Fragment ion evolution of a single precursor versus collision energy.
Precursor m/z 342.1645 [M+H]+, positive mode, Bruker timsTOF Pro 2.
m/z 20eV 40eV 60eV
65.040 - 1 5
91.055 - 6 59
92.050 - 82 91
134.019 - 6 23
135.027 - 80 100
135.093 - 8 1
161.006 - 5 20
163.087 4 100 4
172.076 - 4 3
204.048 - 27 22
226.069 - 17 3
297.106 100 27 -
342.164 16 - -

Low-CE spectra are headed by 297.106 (C17H17N2OS+); high-CE spectra are headed by 135.027 (C8H7S+).
Formula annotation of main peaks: 297.106 C17H17N2OS+, 204.048 C11H10NOS+, 163.087 C9H11N2O+, 161.006 C9H5OS+, 135.027 C8H7S+, 134.019 C8H6S+, 92.050 C6H6N+, 91.055 C7H7+
What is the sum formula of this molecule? C19H23N3OS
What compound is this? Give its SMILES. c1cc(CN(CCN(C)C)C(=O)C2CSc3ccccc32)ccn1
